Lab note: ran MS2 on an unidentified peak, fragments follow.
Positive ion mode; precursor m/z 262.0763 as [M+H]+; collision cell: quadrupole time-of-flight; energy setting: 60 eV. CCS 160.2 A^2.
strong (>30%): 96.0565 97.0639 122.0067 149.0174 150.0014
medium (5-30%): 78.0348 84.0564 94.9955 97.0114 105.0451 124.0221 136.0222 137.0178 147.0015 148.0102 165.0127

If [M+H]+ is correct, the neutral compound is 262.0763 - 1.0073 = 261.0690 Da.
With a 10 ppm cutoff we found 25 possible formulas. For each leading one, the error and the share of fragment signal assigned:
C8H12FN5O2S -2.1 ppm, 96%
C11H11N5OS +2.3 ppm, 100%
C8H9F2N5O3 +6.4 ppm, 96%
The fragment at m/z 148.0102 argues against C8H9F2N5O3, since only C11H11N5OS gives a fit, namely C7H4N2S+.
Formula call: C11H11N5OS | +2.3 ppm | RDBE 9
Can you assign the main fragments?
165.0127 C7H5N2OS+, loss of C4H7N3
150.0014 C7H4NOS+, loss of C4H8N4
149.0174 C7H5N2S+, loss of C4H7N3O
147.0015 C7H3N2S+, loss of C4H9N3O
137.0178 C6H5N2S+, loss of C5H7N3O
96.0565 C4H6N3+, loss of C7H6N2OS
84.0564 C3H6N3+, loss of C8H6N2OS
Assign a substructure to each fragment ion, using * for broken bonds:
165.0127 *n1cnc2c(C)csc2c1=O
96.0565 *Cc1cnnn1C
84.0564 *c1cnnn1C
The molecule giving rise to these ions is Cc1csc2c(=O)n(Cc3cnnn3C)cnc12 (C11H11N5OS).
